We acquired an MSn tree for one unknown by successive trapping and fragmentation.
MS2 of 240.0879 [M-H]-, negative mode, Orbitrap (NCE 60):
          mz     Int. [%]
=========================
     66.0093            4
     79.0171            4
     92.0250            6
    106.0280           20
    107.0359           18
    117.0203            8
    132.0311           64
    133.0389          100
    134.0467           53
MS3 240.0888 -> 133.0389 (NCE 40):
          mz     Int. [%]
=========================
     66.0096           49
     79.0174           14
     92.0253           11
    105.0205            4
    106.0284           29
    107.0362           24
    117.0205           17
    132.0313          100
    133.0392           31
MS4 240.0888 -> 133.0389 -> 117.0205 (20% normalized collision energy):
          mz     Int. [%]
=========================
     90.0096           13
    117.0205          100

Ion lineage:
C12H10N5O- -(C7H7O)-> C5H3N5- -(H2N)-> C5HN4-
Which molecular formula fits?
C12H11N5O
Which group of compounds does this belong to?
Purines and purine derivatives
Canonical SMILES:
Oc1cccc(CNc2ncnc3nc[nH]c23)c1
